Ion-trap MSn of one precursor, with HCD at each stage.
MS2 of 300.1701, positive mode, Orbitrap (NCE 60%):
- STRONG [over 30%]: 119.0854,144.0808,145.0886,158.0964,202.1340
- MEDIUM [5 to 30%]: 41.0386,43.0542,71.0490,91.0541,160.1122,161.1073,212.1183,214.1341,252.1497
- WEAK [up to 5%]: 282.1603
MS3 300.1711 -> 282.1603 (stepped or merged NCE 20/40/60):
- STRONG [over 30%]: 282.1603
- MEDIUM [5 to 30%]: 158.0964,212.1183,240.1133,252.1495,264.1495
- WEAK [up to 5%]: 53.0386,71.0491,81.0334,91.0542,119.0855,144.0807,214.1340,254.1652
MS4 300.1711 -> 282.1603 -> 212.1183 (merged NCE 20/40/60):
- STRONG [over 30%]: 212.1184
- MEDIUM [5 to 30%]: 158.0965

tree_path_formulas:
C17H22N3O2+ -(H2O)-> C17H20N3O+ -(C4H6O)-> C13H14N3+
1. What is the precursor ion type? [M+H]+
2. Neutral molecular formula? C17H21N3O2
3. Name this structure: N-[3-(2,4,5-trimethylphenyl)-1H-pyrazol-5-yl]oxolane-3-carboxamide
4. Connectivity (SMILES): Cc1cc(C)c(-c2cc(NC(=O)C3CCOC3)n[nH]2)cc1C
